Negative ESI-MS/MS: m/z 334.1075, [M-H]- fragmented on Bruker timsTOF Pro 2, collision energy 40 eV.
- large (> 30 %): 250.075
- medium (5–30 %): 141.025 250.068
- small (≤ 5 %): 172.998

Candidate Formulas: C15H18ClN5O2 (-0.4 ppm), C13H14FN7O3 (+1.7 ppm), C12H18FN3O7 (+5.7 ppm), C14H23Cl2N3O2 (-5.8 ppm); 68 CHNOPSFCl formulas within 10 ppm
Formula: C15H18ClN5O2
Precursor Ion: C15H17ClN5O2-
Fragments: 250.075 C12H13ClN3O-
Smiles: O=C(NC1CCCC1Oc1cn[nH]c1)c1[nH]nc(C2CC2)c1Cl
Name: 4-chloro-3-cyclopropyl-N-[(1S,2R)-2-(1H-pyrazol-4-yloxy)cyclopentyl]-1H-pyrazole-5-carboxamide
